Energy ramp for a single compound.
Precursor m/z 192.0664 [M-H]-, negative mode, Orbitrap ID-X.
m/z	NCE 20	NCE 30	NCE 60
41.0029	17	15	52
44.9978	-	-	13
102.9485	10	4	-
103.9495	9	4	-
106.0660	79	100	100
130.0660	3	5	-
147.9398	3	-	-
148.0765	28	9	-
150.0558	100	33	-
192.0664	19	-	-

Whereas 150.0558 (C8H8NO2-) is the most intense fragment under gentle conditions, 106.0660 (C7H8N-) prevails under harsh ones.
fragments: 150.0558 C8H8NO2-; 148.0765 C9H10NO-; 106.0660 C7H8N-; 44.9978 CHO2-; 41.0029 C2HO-
formula: C10H11NO3
smiles: CC(=O)Nc1c(C)cccc1C(=O)O
name: 2-Acetamido-3-methylbenzoic acid
